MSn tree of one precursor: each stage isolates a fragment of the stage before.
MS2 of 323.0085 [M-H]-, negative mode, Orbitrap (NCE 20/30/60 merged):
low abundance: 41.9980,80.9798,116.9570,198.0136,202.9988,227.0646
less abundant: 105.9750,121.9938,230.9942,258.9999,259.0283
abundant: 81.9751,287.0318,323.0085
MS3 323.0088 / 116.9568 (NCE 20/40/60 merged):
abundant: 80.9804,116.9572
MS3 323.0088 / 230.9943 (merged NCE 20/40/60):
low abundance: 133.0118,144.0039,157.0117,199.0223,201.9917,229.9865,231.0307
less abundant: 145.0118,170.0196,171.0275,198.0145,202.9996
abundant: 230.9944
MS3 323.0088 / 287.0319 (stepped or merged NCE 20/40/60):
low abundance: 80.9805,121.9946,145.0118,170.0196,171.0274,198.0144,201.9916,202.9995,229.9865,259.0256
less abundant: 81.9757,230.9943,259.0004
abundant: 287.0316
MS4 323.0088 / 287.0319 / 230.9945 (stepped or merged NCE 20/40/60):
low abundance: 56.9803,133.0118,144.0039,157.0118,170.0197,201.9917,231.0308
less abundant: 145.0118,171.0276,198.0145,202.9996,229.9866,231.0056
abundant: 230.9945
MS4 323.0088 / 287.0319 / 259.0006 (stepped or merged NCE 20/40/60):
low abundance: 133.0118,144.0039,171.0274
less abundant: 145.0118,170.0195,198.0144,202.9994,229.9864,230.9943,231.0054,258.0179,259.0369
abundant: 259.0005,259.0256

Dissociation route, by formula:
C14H12ClN2OS2-, minus C10H10N2OS gives C4H2ClS-
C14H12ClN2OS2-, minus ClH gives C14H11N2OS2-, minus C2H4N2 gives C12H7OS2-
C14H12ClN2OS2-, minus ClH gives C14H11N2OS2-, minus C2H4 gives C12H7N2OS2-
1. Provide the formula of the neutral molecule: C14H13ClN2OS2
2. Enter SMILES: O=C(NN=Cc1ccc(Cl)s1)c1csc2c1CCCC2
